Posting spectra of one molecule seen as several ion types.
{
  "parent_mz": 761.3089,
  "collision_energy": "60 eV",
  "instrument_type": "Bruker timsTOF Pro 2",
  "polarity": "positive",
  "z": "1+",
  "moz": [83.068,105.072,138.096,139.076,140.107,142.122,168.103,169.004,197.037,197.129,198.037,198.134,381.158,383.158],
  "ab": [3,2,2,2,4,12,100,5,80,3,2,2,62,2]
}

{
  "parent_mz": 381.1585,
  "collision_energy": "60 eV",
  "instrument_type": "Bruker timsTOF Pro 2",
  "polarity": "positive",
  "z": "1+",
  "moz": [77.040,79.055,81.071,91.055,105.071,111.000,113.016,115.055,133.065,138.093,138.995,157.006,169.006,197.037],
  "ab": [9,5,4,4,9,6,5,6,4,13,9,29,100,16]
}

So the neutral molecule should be 380.1508 from 761.3089 as [2M+H]+, 380.1512 from 381.1585 as [M+H]+.
FORMULA: C19H25ClN2O4
FRAGMENTS: from the [M+H]+ precursor, 197.037 C10H10ClO2+, 169.006 C8H6ClO2+, 157.006 C7H6ClO2+, 138.093 C8H12NO+, 105.071 C8H9+
SMILES: O=C(NCc1cc(Cl)c2c(c1)OCCCO2)N1CCC2(CCOCC2)C1
